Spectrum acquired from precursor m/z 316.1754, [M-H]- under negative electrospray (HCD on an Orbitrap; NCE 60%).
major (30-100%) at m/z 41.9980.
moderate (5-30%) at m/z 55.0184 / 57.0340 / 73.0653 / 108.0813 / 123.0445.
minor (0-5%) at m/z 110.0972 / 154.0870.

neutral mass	317.1838
precursor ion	C15H26NO6-
formula	C15H27NO6
groups	carboxylic acid, methoxy, carbamate, pyrrolidine
smiles	COCOC(C(C)C(=O)O)C1CCCN1C(=O)OC(C)(C)C
name	Monomethyl auristatin E intermediate-2
